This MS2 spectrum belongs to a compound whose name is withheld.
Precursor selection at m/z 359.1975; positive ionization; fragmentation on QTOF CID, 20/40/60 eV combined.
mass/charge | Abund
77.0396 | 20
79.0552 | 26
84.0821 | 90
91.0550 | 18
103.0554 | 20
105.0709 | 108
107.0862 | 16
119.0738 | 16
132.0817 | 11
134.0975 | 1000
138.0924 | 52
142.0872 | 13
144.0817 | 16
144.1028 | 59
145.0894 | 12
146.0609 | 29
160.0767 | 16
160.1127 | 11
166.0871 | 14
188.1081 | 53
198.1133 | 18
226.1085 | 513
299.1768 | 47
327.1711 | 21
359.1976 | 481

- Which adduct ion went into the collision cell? [M+H]+
- MolecularFormula: C20H26N2O4
- Which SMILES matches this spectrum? O=C(OC)C1CCCCN1C(=O)C1CC(=O)N(c2cccc(C)c2C)C1
